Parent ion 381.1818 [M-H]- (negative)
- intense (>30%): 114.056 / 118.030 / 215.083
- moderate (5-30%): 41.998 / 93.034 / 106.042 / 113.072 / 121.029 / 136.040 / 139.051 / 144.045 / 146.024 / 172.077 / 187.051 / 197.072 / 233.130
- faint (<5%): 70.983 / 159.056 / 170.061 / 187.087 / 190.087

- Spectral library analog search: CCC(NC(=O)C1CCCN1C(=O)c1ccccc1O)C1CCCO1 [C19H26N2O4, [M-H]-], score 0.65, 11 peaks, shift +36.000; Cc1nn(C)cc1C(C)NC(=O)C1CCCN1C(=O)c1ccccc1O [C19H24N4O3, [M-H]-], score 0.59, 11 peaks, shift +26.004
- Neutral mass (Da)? 382.1893
- Formula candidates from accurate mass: C22H26N2O4 (-0.5 ppm), C14H30N4O6S (+1.2 ppm), C15H26N8O2S (-2.3 ppm), C19H33ClF2OS (-4.7 ppm); 35 CHNOPSFCl formulas within 5 ppm
- Which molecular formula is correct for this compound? C22H26N2O4
- Label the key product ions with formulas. 215.083 C12H11N2O2-, 144.045 C9H6NO-, 136.040 C7H6NO2-, 118.030 C7H4NO-, 113.072 C5H9N2O-, 106.042 C7H6O-, 93.034 C6H5O-, 41.998 CNO-
- Which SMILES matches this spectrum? CCOc1ccccc1C(=O)N1CCCC1C(=O)NCCc1ccc(O)cc1
- Which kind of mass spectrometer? Orbitrap ID-X
- CE: 60% (normalized)
